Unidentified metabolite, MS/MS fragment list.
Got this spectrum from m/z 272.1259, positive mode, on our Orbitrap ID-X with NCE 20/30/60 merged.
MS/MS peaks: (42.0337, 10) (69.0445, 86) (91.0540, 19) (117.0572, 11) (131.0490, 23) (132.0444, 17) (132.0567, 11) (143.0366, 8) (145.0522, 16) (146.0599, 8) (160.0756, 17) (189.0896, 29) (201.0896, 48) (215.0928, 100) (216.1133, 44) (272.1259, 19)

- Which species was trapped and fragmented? [M+H]+
- Give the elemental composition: C12H13N7O
- SMILES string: COc1ccccc1-c1cn(Cc2nnnn2C)nn1
